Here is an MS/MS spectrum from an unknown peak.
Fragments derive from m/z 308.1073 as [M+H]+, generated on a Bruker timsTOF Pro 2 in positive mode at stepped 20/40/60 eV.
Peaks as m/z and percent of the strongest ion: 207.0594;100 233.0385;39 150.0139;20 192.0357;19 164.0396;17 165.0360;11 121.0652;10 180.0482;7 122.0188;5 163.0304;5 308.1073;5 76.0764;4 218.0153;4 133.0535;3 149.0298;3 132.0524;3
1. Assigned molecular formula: C14H17N3O3S
2. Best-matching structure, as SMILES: COc1ccc(-c2csc(NC(=O)NC(C)CO)n2)cc1
